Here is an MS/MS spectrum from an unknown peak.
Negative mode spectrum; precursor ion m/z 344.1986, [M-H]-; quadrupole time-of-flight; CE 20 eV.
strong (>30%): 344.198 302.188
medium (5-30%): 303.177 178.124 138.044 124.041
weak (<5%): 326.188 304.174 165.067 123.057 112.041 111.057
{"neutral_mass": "345.2052", "fragments": "302.188 C17H24N3O2-; 178.124 C11H16NO-; 138.044 C6H6N2O2-; 124.041 C6H6NO2-; 111.057 C5H7N2O-", "formula": "C19H27N3O3", "smiles": "Cc1noc(C)c1NC(=O)CCNC(=O)C12CC3CC(CC(C3)C1)C2"}
